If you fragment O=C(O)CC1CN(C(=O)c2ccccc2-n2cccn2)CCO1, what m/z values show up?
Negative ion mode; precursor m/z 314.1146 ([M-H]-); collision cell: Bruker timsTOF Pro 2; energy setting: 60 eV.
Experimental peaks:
++ (5–30 %): 67.0301 [C3H3N2-]	169.0404 [C10H5N2O-] | +++ (> 30 %): 116.0508 [C8H6N-]
